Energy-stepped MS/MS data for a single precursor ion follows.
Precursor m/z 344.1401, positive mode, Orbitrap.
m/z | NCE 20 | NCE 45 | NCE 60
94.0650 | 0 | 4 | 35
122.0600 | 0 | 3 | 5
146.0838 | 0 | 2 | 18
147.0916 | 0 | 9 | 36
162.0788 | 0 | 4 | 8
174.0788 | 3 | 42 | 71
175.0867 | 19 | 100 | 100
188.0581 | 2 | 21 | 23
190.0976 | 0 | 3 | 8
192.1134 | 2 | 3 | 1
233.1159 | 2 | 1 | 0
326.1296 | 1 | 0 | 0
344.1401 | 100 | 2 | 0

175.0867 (C10H11N2O+) becomes the base peak at high energy, while 344.1401 (C18H19FN3O3+) holds that role at low energy.
How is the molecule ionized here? [M+H]+. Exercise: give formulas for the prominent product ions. 188.0581 C10H8N2O2+, 175.0867 C10H11N2O+, 174.0788 C10H10N2O+, 147.0916 C9H11N2+, 146.0838 C9H10N2+, 94.0650 C6H8N+. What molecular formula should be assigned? C18H18FN3O3. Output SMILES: Cn1cc(-c2ccco2)nc1CCNC(=O)COc1ccc(F)cc1.
